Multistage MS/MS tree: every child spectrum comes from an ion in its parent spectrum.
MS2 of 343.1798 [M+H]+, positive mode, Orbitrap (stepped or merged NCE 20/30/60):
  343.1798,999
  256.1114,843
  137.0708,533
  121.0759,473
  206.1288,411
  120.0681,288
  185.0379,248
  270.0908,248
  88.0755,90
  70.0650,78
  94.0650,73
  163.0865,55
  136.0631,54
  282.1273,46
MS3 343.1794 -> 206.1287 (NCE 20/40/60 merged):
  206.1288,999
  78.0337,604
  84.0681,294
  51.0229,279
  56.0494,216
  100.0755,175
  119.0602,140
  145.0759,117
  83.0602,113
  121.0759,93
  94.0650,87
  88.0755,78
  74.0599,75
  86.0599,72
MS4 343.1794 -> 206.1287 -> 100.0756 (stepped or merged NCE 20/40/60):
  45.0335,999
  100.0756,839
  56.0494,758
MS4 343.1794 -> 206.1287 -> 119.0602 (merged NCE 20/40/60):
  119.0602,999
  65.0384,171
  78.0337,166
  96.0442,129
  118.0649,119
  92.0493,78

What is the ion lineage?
C15H27N4O3S+ -(C4H11NO2S)-> C11H16N3O+ -(C6H6N2)-> C5H10NO+
C15H27N4O3S+ -(C4H11NO2S)-> C11H16N3O+ -(C4H9NO)-> C7H7N2+
1. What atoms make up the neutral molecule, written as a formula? C15H26N4O3S
2. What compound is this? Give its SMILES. CCN(CC)S(=O)(=O)c1ccc(N2CCN(CCO)CC2)nc1
